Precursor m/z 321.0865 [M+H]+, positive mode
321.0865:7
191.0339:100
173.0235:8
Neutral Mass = 320.0797
Candidate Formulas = C10H22ClO7P (+0.2 ppm), C10H13F5N2O4 (-1.0 ppm), C18H12N2O4 (-1.5 ppm), C12H13N6O3P (+1.7 ppm), C17H15F2O2P (+4.5 ppm); 41 CHNOPSFCl formulas within 5 ppm
Formula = C18H12N2O4
Precursor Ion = C18H13N2O4+
Smiles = COc1ccc(-c2noc(-c3cc4ccccc4oc3=O)n2)cc1
Instrument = Orbitrap ID-X
Collision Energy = 15% (normalized)
